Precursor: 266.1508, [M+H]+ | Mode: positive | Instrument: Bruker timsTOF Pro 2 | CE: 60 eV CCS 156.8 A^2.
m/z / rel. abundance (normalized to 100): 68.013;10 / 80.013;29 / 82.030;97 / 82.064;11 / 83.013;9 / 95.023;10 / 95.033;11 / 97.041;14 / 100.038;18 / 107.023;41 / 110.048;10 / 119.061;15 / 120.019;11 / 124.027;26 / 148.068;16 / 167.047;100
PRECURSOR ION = C13H20N3O3+
FRAGMENTS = 124.027 C5H4N2O2+; 107.023 C5H3N2O+; 97.041 C4H5N2O+; 82.030 C4H4NO+; 80.013 C4H2NO+
FORMULA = C13H19N3O3
RDBE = 6
SMILES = COc1ncnc(OC)c1C(=O)N1CCC1C(C)C
